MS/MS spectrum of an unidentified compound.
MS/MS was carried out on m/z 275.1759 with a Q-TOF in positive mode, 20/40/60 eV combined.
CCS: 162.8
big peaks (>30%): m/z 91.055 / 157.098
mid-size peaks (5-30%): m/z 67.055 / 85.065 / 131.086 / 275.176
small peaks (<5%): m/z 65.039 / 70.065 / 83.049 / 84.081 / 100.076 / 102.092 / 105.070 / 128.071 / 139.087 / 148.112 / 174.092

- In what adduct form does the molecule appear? [M+H]+
- Best-fit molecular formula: C16H22N2O2
- Candidate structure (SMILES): CC1CN(C(=O)NC2CCCOC2)C1c1ccccc1
